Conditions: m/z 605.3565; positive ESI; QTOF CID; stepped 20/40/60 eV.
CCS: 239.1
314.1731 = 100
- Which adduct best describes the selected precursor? [2M+Na]+
- Calculate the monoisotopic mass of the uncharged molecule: 291.1834
- Which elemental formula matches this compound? C17H25NO3
- What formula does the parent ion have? C34H50N2NaO6+
- Assign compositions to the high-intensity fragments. 314.1731 C17H25NNaO3+
